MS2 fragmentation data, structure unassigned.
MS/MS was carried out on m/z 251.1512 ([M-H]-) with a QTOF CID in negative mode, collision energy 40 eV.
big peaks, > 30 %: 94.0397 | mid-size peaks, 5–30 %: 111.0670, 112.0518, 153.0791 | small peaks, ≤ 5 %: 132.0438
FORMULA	C12H20N4O2
GROUPS	amide, alcohol
SMILES	CC(NC(=O)CC1(O)CCCCC1)c1nc[nH]n1
